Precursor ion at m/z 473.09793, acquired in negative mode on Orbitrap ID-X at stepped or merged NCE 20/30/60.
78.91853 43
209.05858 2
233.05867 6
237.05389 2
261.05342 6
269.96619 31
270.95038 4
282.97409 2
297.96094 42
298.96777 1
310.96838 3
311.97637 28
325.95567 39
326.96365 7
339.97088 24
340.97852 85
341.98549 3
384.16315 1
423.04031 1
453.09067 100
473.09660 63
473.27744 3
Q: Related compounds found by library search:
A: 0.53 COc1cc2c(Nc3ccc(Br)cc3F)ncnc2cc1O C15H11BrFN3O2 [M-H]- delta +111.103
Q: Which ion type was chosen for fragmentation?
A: [M-H]-
Q: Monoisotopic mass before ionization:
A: 474.1067
Q: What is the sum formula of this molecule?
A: C22H24BrFN4O2
Q: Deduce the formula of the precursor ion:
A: C22H23BrFN4O2-
Q: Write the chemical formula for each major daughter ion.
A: 453.09067 C22H22BrN4O2-; 340.97852 C15H8BrN3O2-; 339.97088 C15H7BrN3O2-; 326.96365 C14H6BrN3O2-; 325.95567 C14H5BrN3O2-; 311.97637 C14H7BrN3O-; 78.91853 Br-
Q: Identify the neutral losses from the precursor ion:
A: FH (hydrogen fluoride) to 453.09067
Q: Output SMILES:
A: COc1cc2c(Nc3ccc(Br)cc3F)ncnc2cc1OCC1CCN(C)CC1
Q: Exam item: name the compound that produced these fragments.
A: Vandetanib
